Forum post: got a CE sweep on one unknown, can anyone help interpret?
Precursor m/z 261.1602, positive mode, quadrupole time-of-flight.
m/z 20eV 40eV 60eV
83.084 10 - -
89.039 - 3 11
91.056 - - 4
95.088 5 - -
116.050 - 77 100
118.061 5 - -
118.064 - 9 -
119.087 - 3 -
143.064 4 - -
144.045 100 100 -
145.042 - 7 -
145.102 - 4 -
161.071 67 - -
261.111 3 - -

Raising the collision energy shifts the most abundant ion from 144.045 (C9H6NO+) to 116.050 (C8H6N+).
- The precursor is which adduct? [M+H]+
- Major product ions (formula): 161.071 C9H9N2O+, 144.045 C9H6NO+, 116.050 C8H6N+, 83.084 C6H11+
- Formula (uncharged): C15H20N2O2
- Canonical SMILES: CCC(C)(CCO)NC(=O)c1cccc2cc[nH]c12
